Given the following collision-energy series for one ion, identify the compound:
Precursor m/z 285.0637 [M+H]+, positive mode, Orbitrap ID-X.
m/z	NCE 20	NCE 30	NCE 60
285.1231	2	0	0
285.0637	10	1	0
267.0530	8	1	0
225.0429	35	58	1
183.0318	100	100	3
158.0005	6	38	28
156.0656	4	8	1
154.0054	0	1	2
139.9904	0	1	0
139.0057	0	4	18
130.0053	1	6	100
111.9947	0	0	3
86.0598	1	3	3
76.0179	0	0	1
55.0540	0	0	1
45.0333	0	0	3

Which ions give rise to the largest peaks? 225.0429 C10H10ClN2O2+, 183.0318 C8H8ClN2O+, 139.0057 C6H4ClN2+
Which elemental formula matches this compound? C12H13ClN2O4
Structural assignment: O=C(O)CC1COCCN1C(=O)c1ccc(Cl)cn1
